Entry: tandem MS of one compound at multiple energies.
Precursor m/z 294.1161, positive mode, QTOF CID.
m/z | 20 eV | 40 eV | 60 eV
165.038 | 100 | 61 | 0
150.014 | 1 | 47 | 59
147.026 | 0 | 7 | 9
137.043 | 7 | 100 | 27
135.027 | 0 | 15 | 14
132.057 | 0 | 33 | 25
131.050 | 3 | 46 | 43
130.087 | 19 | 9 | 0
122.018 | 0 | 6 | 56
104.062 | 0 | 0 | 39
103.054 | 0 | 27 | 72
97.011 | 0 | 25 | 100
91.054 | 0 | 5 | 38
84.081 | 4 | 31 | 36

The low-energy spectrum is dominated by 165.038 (C9H9OS+), the high-energy spectrum by 97.011 (C5H5S+).
1. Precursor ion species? [M+H]+
2. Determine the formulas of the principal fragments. 165.038 C9H9OS+; 150.014 C8H6OS+; 137.043 C8H9S+; 135.027 C8H7S+; 132.057 C9H8O+; 131.050 C9H7O+; 130.087 C6H12NO2+; 122.018 C7H6S+
3. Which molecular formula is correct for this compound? C15H19NO3S
4. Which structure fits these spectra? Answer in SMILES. Cc1ccsc1C1CC1C(=O)N1CCCCC1C(=O)O
